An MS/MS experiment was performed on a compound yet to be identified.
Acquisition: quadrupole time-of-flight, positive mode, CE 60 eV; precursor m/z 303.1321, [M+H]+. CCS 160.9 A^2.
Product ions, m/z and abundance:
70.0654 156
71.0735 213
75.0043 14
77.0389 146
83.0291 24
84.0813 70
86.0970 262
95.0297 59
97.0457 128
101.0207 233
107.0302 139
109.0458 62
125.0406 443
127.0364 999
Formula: C14H17F3N2O2
Smiles: C=C(C)CN(C)C(=O)NCc1c(F)cccc1OC(F)F
